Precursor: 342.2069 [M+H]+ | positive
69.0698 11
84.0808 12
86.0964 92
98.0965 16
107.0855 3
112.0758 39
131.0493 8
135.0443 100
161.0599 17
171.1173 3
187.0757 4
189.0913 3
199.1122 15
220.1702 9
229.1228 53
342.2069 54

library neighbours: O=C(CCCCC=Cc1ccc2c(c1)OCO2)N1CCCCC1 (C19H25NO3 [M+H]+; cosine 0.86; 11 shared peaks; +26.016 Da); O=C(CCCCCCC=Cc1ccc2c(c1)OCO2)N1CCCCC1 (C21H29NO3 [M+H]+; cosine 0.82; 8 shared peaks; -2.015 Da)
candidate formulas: C14H33ClN3O2P (-0.8 ppm), C16H30F3NOS (-1.2 ppm), C15H33Cl2N3O (-1.3 ppm), C21H27NO3 (+1.6 ppm); 14 CHNOPSFCl formulas within 5 ppm
formula: C21H27NO3
diagnostic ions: 84.0808 = tetrahydropyridinium (piperidine type)
np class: Alkaloids > Lysine alkaloids
smiles: O=C(C=CCCCCC=Cc1ccc2c(c1)OCO2)N1CCCCC1
name: Pipernonaline
main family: Piperaceae
instrument: Orbitrap ID-X
collision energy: NCE 30%
